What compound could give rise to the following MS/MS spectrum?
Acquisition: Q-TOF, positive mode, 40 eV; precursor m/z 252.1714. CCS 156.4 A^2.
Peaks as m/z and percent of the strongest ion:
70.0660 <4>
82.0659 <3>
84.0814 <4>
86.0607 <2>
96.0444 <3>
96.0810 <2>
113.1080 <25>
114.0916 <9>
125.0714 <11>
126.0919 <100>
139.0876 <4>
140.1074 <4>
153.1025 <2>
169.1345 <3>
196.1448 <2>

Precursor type [M+H]+; M(neutral) = 252.1714 - 1.0073 = 251.1641 Da.
Note: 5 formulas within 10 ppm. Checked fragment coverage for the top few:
C10H22FN3O3 -1.6 ppm, 25%
C13H21N3O2 +3.0 ppm, 100%
C11H26NO3P -3.6 ppm, 11%
C8H22ClN7 +6.4 ppm, 19%
Given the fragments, C13H21N3O2 is the most plausible formula (+3.0 ppm; RDBE 5).
Formulas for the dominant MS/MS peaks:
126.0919 C7H12NO+, loss of C6H10N2O
125.0714 C6H9N2O+, loss of C7H13NO
114.0916 C6H12NO+, loss of C7H10N2O
113.1080 C6H13N2+, loss of C7H9NO2
84.0814 C5H10N+, loss of C8H12N2O2
Fragment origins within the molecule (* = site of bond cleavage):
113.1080 *CN1CCCN(*)CC1
Output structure CCC(=O)N1CCCN(Cc2cc(C)on2)CC1, formula C13H21N3O2.
